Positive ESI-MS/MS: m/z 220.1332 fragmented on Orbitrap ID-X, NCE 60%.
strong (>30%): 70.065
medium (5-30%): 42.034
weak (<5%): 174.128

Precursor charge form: [M+H]+. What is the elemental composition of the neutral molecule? C13H17NO2. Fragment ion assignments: 174.128 C12H16N+; 70.065 C4H8N+; 42.034 C2H4N+. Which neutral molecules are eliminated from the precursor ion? CH2O2 (formic acid (or H2O + CO)) to 174.128. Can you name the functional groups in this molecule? carboxylic acid; tertiary amine; benzene ring; piperidine. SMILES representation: CN1CCC(c2ccccc2)CC1C(=O)O.
